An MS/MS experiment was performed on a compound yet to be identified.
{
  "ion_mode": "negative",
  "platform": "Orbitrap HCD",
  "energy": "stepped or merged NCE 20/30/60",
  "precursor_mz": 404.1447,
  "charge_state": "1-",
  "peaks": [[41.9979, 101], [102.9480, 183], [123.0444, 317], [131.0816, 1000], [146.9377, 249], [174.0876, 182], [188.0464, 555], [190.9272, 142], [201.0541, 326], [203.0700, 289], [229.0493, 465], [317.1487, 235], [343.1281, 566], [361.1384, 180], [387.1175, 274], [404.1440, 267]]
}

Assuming [M-H]-, what neutral mass results? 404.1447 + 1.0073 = 405.1520 Da.
65 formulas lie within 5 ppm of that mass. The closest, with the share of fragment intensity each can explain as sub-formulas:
C14H24ClN7O5 -1.9 ppm, 68%
C11H27N5O9S -2.4 ppm, 73%
C15H24F5N3O2S +2.6 ppm, 69%
C15H19N9O5 +2.6 ppm, 64%
C19H23N3O7 -4.0 ppm, 89%
Top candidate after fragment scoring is C19H23N3O7 at -4.0 ppm with RDBE 10.
Identify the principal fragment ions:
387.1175 C19H19N2O7-, loss of ammonia (H3N)
361.1384 C18H21N2O6-, loss of isocyanic acid (CHNO)
343.1281 C18H19N2O5-, loss of CH3NO2
317.1487 C17H21N2O4-, loss of C2HNO3
229.0493 C13H9O4-, loss of C6H13N3O3
174.0876 C6H12N3O3-, loss of C13H10O4
131.0816 C5H11N2O2-, loss of C14H11NO5
41.9979 CNO-, loss of C18H22N2O6; cyanate
Assigned: EiM07-28518 / C19H23N3O7 / Cc1cc(O)c2c(C)c(CC(=O)NC(CCCNC(N)=O)C(=O)O)c(=O)oc2c1
Which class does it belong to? Carboxylic acids and derivatives / Amino acids, peptides, and analogues
